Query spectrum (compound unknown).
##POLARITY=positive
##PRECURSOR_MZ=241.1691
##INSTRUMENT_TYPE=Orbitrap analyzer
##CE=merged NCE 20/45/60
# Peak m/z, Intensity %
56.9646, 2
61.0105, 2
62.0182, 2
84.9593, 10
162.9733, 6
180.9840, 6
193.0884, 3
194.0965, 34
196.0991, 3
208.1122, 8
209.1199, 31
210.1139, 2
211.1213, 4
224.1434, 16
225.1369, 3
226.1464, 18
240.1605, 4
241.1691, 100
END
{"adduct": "[M+H]+", "formula": "C16H20N2", "name": "3,3',5,5'-Tetramethylbenzidine", "smiles": "Cc1cc(-c2cc(C)c(N)c(C)c2)cc(C)c1N"}
